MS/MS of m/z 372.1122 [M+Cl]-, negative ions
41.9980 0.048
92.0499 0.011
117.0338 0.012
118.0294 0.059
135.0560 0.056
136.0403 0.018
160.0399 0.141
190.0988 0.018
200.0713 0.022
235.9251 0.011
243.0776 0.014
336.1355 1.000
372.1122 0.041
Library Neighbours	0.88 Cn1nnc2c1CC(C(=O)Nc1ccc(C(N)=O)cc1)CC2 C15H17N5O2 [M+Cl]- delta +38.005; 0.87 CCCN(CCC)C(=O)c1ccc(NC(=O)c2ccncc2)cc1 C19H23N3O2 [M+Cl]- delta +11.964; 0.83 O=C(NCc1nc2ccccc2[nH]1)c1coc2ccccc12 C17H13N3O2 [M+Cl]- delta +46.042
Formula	C19H19N3O3
Precursor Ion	C19H19ClN3O3-
Fragments	336.1355 C19H18N3O3-, 160.0399 C9H6NO2-, 118.0294 C7H4NO-
Smiles	Cc1ccc(C(=O)NCCCNc2cc(=O)oc3ccccc23)cn1
Instrument	Orbitrap ID-X, MSn scans merged into one pseudo-MS2
Collision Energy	merged NCE 15/20/30/40/60
